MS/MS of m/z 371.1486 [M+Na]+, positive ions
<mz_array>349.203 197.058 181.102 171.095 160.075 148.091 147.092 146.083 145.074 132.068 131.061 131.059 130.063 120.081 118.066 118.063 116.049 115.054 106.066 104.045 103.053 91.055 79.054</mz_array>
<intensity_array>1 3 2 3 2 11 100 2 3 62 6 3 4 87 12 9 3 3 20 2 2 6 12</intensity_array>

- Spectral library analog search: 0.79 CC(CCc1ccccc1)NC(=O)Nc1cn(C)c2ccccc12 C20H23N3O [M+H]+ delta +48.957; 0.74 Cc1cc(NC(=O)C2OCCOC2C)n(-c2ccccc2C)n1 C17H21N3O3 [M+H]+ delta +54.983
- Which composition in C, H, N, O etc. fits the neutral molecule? C20H20N4O2
- Which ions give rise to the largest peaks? 147.092 C9H11N2+, 132.068 C8H8N2+, 120.081 C8H10N+
- Structure, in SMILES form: CC(=O)N1CCc2cccc(NCc3nc(-c4cccc(C)c4)no3)c21
- Which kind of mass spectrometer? Bruker timsTOF Pro 2
- Energy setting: 60 eV
- Collision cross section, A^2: 192.0
